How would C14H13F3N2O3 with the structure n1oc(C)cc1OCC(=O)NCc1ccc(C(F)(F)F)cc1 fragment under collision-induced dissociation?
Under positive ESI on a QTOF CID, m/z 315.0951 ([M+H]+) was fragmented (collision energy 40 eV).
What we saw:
109.045:81 C7H6F+ / 112.040:54 C5H6NO2+ / 127.036:22 C7H5F2+ / 159.042:1000 C8H6F3+ / 175.037:23
